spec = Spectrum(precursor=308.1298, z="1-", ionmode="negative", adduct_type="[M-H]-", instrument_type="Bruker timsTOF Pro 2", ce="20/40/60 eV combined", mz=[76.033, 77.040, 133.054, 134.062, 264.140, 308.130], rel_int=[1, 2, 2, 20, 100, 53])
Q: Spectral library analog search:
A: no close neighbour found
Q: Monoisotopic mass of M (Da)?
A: 309.1365
Q: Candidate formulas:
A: C12H19N7OS (-0.3 ppm), C19H19NO3 (+1.9 ppm), C14H17F2N5O (-9.8 ppm); 32 CHNOPSFCl formulas within 10 ppm
Q: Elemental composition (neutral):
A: C19H19NO3
Q: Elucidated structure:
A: CN(C(=O)c1ccc(C(=O)O)cc1)C1CCc2ccccc2C1
Q: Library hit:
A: 4-[methyl(1,2,3,4-tetrahydronaphthalen-2-yl)carbamoyl]benzoic acid
